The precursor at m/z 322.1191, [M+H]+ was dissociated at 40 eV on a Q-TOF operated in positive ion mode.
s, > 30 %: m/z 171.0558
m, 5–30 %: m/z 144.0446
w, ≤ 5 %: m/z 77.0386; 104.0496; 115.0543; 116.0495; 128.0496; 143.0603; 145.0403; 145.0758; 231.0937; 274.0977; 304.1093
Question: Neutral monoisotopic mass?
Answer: 321.1113
Question: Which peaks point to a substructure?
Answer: 77.0386 = phenyl
Question: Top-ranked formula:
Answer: C18H15N3O3
Question: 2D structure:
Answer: Cc1ccc(C(=O)O)cc1NC(=O)c1cnn(-c2ccccc2)c1
